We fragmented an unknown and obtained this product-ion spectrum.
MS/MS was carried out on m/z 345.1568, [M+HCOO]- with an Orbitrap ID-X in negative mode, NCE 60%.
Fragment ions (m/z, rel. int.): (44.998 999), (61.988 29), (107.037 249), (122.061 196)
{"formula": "C16H20N4O2", "smiles": "COc1cccc(NC(=O)NC2CCCc3nn(C)cc32)c1"}
